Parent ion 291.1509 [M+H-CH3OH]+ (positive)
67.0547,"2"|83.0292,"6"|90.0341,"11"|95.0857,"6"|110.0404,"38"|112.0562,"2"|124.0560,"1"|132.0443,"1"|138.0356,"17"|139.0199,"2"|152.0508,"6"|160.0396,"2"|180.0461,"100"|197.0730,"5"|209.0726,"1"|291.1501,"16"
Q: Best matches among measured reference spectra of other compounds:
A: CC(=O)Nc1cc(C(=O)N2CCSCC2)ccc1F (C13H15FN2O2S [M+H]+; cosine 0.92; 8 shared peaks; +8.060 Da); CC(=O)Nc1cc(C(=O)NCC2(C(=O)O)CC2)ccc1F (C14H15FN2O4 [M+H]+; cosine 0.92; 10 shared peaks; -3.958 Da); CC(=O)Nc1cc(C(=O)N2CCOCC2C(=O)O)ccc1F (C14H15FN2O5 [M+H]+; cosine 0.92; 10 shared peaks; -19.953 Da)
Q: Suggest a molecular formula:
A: C17H23FN2O3
Q: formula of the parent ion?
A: C16H20FN2O2+
Q: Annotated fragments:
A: 197.0730 C9H10FN2O2+; 180.0461 C9H7FNO2+; 152.0508 C8H7FNO+; 138.0356 C7H5FNO+; 110.0404 C6H5FN+; 95.0857 C7H11+; 90.0341 C6H4N+
Q: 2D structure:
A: COC1(C)CC(NC(=O)c2ccc(F)c(NC(C)=O)c2)C1(C)C
Q: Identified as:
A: 3-acetamido-4-fluoro-N-(3-methoxy-2,2,3-trimethylcyclobutyl)benzamide
Q: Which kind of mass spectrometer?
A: Bruker timsTOF Pro 2
Q: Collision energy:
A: stepped 20/40/60 eV
Q: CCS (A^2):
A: 169.2
